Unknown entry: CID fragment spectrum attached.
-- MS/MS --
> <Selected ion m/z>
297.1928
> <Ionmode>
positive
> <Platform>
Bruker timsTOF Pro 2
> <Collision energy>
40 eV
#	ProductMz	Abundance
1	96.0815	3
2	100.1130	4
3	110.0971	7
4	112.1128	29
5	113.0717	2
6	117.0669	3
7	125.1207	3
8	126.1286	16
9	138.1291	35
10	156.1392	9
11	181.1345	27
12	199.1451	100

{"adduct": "[M+H]+", "formula": "C14H24N4O3", "smiles": "O=C(NCC(O)CN1CCC(C)CC1)Nc1cc(C)no1", "name": "1-[2-hydroxy-3-(4-methylpiperidin-1-yl)propyl]-3-(3-methyl-1,2-oxazol-5-yl)urea"}
